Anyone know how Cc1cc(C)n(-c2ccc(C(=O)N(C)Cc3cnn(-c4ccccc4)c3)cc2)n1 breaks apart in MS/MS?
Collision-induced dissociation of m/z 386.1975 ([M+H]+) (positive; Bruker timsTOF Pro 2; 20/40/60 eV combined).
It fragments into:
# low, up to 5%
77.039 [C6H5+]; 103.055; 104.050 [C7H6N+]; 117.058 [C8H7N+]; 140.050 [C10H6N+]; 142.053 [C9H6N2+]; 156.069 [C10H8N2+]; 228.114 [C13H14N3O+]
# mid, 5 to 30%
128.050 [C9H6N+]; 130.066 [C9H8N+]; 171.092 [C11H11N2+]; 172.100 [C11H12N2+]; 199.087 [C12H11N2O+]; 230.129 [C13H16N3O+]
# high, over 30%
157.077 [C10H9N2+]; 386.199 [C23H24N5O+]
CCS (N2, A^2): 188.5
